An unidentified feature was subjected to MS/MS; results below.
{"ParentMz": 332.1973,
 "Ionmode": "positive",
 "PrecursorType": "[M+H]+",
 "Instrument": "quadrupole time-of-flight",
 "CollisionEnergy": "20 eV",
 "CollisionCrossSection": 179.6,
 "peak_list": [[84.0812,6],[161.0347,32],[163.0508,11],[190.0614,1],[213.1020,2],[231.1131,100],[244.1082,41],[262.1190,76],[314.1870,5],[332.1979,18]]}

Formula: C18H25N3O3
Smiles: CC(C)(C)Cn1c(=O)[nH]c2cccc(C(=O)NCC3CC(O)C3)c21
